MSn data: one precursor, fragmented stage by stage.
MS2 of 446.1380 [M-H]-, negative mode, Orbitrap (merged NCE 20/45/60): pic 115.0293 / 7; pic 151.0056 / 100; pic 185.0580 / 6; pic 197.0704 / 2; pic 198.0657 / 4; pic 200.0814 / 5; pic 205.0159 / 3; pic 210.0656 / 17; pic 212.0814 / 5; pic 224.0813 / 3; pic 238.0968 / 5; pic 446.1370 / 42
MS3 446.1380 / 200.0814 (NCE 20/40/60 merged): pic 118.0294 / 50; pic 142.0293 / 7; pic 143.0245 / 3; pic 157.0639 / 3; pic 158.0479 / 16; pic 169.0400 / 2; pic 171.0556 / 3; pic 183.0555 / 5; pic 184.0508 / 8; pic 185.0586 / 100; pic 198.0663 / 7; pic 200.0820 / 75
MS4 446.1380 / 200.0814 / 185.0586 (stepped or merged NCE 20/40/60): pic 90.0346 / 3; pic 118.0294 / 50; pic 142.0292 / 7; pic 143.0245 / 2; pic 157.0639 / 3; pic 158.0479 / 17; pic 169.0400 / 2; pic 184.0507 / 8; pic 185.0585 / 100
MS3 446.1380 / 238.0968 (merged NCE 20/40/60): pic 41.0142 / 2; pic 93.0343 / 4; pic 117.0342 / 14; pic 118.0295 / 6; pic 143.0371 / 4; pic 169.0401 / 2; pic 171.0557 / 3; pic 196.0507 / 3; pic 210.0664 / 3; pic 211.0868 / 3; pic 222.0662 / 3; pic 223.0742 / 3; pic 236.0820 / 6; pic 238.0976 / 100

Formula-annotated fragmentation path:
C24H21ClN5O2-, minus C13H11ClN2O gives C11H10N3O-, minus CH3 gives C10H7N3O-
C24H21ClN5O2-, minus C10H9ClN2O gives C14H12N3O-
What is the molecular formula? C24H22ClN5O2
Write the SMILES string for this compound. COc1ccc(-c2cc(N3CCC(C(=O)Nc4cc(Cl)ccc4C#N)CC3)ncn2)cc1
